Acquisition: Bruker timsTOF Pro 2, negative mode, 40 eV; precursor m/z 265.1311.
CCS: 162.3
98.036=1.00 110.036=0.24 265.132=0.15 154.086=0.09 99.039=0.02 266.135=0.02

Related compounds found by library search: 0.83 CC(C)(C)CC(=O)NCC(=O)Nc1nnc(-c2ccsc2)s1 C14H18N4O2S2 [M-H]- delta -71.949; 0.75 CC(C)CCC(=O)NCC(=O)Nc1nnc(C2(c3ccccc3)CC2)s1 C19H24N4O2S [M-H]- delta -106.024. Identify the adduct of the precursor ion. [M-H]-. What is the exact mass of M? 266.1379. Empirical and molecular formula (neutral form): C12H18N4O3. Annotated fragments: 154.086 C8H12NO2-, 110.036 C4H4N3O-, 98.036 C3H4N3O-. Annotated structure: CC1(C(=O)NCCc2n[nH]c(=O)[nH]2)CC2CCC1O2.
